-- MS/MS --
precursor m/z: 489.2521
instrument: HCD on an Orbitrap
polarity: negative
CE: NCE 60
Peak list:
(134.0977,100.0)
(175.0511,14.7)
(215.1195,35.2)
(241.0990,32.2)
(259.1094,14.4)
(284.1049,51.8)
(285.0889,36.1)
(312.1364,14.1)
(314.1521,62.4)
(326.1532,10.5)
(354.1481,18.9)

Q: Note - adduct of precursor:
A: [M-H]-
Q: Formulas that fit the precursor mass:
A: C16H38N6O11 (-1.0 ppm), C21H39F4N2O4P (+2.1 ppm), C28H34N4O4 (+2.8 ppm), C22H42ClF3N2O2S (-2.8 ppm); 88 CHNOPSFCl formulas within 5 ppm
Q: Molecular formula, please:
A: C28H34N4O4
Q: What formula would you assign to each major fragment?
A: 314.1521 C17H20N3O3-, 285.0889 C15H13N2O4-, 284.1049 C15H14N3O3-, 215.1195 C13H15N2O-, 134.0977 C9H12N-
Q: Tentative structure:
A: CC(C)c1ccc(NC(=O)CN2C(=O)C3CCCCN3c3ccc(C(=O)N4CCOCC4)cc32)cc1
